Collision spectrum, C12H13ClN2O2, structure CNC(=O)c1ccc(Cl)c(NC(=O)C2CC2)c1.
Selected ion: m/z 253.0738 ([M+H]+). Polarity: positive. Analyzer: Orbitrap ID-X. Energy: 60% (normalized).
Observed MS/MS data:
69.0332 = 100%
158.0595 = 58%
91.0175 = 58%
58.0285 = 36%
41.0384 = 34%
128.0257 = 29%
186.0548 = 27%
130.0648 = 21%
